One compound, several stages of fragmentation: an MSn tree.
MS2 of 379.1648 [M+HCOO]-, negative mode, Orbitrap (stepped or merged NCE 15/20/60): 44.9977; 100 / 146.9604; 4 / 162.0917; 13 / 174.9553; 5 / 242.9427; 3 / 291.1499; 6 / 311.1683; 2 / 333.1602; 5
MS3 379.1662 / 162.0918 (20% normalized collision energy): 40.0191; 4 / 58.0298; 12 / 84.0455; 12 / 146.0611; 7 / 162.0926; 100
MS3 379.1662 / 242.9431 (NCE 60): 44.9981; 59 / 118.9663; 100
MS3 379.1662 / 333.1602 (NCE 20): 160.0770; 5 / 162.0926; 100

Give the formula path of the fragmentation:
C22H23N2O4-, minus C12H11NO3 gives C10H12NO-
C22H23N2O4-, minus CH2O2 gives C21H21N2O2-
{"formula": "C21H22N2O2", "smiles": "c1cccc2c1C=CN(C(C)=O)C2CC(=O)NC(C)c1ccccc1"}
